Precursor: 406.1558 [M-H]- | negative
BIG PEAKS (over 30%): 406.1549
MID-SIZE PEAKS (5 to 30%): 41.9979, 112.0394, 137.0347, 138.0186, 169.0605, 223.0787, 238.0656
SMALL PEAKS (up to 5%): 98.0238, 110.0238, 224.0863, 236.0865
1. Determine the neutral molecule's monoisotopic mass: 407.1645
2. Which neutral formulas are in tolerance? C14H29F3N3O3PS (+2.8 ppm), C15H23F6N3O3 (-3.2 ppm), C23H22FN3O3 (-3.5 ppm), C16H27F5NO3P (-4.4 ppm); 65 CHNOPSFCl formulas within 5 ppm
3. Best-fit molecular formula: C23H22FN3O3
4. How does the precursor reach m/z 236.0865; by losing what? C7H10N2O3
5. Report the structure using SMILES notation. COc1cc(CCC(=O)NCC(c2ccc(F)cc2)c2c[nH]c3ccccc23)on1
6. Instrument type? Orbitrap ID-X
7. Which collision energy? NCE 20
